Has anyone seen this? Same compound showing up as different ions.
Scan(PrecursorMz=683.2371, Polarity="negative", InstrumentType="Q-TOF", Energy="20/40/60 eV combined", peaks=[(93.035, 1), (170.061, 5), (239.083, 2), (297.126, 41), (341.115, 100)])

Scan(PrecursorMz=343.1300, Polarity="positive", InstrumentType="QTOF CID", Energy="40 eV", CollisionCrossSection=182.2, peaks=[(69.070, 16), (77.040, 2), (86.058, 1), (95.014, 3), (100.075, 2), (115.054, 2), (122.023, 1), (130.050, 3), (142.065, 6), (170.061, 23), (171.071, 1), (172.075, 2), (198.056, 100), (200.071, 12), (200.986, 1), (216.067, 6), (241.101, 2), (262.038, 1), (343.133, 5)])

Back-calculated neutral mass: 342.1222 from 683.2371 as [2M-H]-; 342.1227 from 343.1300 as [M+H]+.
Which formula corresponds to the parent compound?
C18H18N2O5
Note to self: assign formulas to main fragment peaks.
from the [2M-H]- precursor, 341.115 C18H17N2O5-, 297.126 C17H17N2O3-, 170.061 C11H8NO-
In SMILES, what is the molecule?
O=C(O)CC1COCCN1C(=O)c1ccc(Oc2ccccc2)nc1
